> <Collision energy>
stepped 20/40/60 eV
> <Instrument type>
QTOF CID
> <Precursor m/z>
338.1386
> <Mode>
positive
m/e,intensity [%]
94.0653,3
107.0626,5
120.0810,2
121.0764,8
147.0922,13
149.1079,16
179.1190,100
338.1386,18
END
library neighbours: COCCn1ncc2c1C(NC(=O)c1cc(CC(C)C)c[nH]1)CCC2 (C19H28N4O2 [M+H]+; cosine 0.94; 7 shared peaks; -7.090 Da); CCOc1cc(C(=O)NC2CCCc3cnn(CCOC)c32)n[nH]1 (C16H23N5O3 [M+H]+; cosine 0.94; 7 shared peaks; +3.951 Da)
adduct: [M+H]+
formula: C15H20ClN5O2
fragments: 149.1079 C9H13N2+; 147.0922 C9H11N2+; 121.0764 C7H9N2+
smiles: COCCn1ncc2c1C(NC(=O)c1c(Cl)cnn1C)CCC2
